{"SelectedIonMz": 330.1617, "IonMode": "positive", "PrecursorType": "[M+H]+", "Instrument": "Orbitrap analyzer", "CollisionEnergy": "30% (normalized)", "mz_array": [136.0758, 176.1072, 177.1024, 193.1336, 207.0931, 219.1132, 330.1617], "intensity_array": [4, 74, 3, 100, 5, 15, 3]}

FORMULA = C18H20FN3O2
SMILES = c1(F)cccc(NC(=O)NC2CCN(c3ccccc3OC)C2)c1
